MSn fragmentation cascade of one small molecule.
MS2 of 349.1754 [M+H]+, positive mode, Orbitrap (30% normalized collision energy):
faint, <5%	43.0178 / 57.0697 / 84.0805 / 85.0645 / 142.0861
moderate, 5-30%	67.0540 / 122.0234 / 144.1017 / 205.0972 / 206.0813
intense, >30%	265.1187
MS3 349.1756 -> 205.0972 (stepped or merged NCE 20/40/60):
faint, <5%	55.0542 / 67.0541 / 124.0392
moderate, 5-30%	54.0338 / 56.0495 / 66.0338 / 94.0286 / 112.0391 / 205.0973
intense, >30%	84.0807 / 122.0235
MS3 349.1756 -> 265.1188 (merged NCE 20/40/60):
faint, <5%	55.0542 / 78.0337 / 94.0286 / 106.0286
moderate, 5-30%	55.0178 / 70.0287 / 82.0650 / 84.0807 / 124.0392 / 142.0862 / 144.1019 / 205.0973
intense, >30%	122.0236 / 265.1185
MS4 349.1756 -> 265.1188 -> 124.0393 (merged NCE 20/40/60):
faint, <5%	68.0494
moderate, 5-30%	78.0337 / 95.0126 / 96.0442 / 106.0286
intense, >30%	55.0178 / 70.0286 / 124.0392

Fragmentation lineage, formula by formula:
C18H25N2O5+ -(C7H12O3)-> C11H13N2O2+
C18H25N2O5+ -(C5H8O)-> C13H17N2O4+ -(C7H11NO2)-> C6H6NO2+
- Best-fit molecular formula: C18H24N2O5
- Tentative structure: COC(=O)C1CCCCN1C(=O)c1ccc(OC2CCOCC2)nc1
